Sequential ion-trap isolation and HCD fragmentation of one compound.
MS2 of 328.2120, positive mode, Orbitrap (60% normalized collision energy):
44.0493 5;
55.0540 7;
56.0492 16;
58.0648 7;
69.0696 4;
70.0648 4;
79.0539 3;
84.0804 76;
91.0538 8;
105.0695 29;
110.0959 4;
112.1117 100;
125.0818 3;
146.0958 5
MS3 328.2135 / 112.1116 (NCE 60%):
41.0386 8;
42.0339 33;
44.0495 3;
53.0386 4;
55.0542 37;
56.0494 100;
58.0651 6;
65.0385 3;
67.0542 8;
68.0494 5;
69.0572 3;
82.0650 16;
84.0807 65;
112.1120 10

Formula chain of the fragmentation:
C18H26N5O+, minus C11H12N4O gives C7H14N+
adduct: [M+H]+
formula: C18H25N5O
smiles: CCN1CCCC(NC(=O)c2cn(CCc3ccccc3)nn2)C1
